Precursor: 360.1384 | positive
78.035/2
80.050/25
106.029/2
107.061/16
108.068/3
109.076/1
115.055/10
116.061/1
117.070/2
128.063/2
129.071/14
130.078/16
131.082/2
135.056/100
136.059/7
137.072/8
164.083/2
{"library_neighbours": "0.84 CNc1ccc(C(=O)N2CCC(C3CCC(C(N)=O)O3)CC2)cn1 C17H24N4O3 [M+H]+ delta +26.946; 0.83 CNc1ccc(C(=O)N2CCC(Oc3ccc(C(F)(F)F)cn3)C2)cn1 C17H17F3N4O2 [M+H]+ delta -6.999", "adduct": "[M+H]+", "candidate_formulas": "C18H21N3O3S (+2.1 ppm), C15H20ClF2N5O (-3.7 ppm), C16H23FNO5P (+3.7 ppm), C16H18FN7S (-4.8 ppm), C15H23Cl2N5O (+8.8 ppm); 79 CHNOPSFCl formulas within 10 ppm", "formula": "C18H21N3O3S", "smiles": "CNc1ccc(C(=O)N2CCc3ccc(S(C)(=O)=O)cc3CC2)cn1", "instrument": "Bruker timsTOF Pro 2", "collision_energy": "60 eV", "ccs": "176.0"}
